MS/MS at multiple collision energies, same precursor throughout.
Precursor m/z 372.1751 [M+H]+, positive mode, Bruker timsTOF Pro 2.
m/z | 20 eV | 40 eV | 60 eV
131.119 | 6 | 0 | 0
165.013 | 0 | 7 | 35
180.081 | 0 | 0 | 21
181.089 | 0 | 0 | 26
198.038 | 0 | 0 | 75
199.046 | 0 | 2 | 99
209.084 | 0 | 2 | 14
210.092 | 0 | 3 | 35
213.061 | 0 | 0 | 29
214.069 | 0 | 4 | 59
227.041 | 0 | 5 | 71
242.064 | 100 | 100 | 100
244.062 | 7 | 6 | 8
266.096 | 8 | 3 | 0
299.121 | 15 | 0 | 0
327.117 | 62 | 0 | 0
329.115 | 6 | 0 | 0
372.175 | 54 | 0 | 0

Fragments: 327.117 C18H19N2O2S+; 299.121 C17H19N2OS+; 242.064 C14H12NOS+; 227.041 C13H9NOS+; 214.069 C13H12NS+; 213.061 C13H11NS+; 199.046 C12H9NS+; 198.038 C12H8NS+
Formula: C20H25N3O2S
Smiles: CCNC(=O)CN(CC)C(=O)c1cccnc1Sc1ccc(C)c(C)c1
